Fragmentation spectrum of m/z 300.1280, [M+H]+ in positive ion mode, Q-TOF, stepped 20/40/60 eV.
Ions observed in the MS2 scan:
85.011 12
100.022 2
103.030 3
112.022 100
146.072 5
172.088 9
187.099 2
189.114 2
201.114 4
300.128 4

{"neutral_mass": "299.1205", "precursor_ion": "C15H18N5S+", "formula": "C15H17N5S", "rdbe": "10", "smiles": "c1cc(N2CCN(Cc3scnc3C)CC2)ncc1C#N"}
